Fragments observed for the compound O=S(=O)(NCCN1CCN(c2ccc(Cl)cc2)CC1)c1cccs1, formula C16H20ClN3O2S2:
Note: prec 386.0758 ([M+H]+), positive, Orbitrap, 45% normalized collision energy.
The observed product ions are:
| m/z | rel. int. |
|---|---|
| 84.081 | 100 |
| 166.042 | 66 |
| 146.957 | 59 |
| 209.084 | 49 |
| 189.999 | 39 |
| 223.100 | 34 |
| 194.060 | 29 |
| 386.075 | 28 |
